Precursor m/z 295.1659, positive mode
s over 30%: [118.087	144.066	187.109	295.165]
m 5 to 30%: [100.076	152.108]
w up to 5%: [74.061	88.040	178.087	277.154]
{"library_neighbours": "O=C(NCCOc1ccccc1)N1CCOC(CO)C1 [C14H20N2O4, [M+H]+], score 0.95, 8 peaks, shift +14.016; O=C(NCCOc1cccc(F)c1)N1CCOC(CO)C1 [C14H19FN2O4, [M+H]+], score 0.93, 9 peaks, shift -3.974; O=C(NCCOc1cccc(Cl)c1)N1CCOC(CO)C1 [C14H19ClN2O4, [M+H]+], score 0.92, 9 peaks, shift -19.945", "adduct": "[M+H]+", "neutral_mass": "294.1580", "candidate_formulas": "C12H23FN2O5 (-1.6 ppm), C15H22N2O4 (+2.3 ppm), C10H23ClN6O2 (+5.2 ppm), C8H19FN8O3 (+7.5 ppm); 21 CHNOPSFCl formulas within 10 ppm", "formula": "C15H22N2O4", "smiles": "c1cc(OCCNC(=O)N2CCOC(CO)C2)ccc1C", "instrument": "Bruker timsTOF Pro 2", "collision_energy": "20 eV", "ccs": "172.5"}
